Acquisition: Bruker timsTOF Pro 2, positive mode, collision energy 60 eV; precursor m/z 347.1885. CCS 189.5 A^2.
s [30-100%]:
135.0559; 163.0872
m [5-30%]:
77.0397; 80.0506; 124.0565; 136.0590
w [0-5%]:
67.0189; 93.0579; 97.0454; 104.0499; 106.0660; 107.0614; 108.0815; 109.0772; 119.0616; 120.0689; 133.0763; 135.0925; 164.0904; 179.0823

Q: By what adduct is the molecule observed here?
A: [M+H]+
Q: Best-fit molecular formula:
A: C18H23FN4O2
Q: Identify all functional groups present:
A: amide; pyridine; pyrazole; aryl fluoride
Q: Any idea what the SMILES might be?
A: CCn1nc2c(c1C(=O)NCc1nccc(C)c1F)CC(C)OC2C
